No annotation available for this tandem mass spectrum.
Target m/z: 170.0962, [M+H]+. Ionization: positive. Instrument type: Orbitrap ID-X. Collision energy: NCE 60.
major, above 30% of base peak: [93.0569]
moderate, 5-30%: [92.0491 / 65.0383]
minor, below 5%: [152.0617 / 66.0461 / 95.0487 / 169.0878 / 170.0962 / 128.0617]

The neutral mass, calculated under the [M+H]+ assumption, is 170.0962 - 1.0073 = 169.0889 Da.
At 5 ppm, C12H11N stands as the lone formula (error -1.3 ppm, RDBE 8).
Proposed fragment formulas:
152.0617 C12H8+, loss of H4N
93.0569 C6H7N+, loss of C6H5
92.0491 C6H6N+, loss of benzene (C6H6)
Thus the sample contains Diphenylamine (C12H11N), drawn as c1ccc(Nc2ccccc2)cc1.
Name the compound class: Benzenoids / Benzene and substituted derivatives
